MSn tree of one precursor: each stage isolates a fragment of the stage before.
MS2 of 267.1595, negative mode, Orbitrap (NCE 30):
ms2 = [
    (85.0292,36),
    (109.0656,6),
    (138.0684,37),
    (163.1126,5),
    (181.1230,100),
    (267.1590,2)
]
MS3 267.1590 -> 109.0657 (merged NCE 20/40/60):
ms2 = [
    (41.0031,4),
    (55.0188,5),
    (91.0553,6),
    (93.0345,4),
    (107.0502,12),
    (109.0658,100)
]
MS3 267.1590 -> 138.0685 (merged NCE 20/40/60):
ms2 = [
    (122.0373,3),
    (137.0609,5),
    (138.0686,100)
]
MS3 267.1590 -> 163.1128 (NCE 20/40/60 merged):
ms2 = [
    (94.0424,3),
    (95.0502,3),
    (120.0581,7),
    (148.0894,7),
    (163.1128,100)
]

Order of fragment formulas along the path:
C15H23O4- -(C8H14O3)-> C7H9O-
C15H23O4- -(C7H13O2)-> C8H10O2-
C15H23O4- -(C4H8O3)-> C11H15O-
Adduct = [M-H]-
Formula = C15H24O4
Name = Acoric acid
Smiles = CC(C)C(=O)C1(C(C)CC(=O)O)CCC(C)C(=O)C1
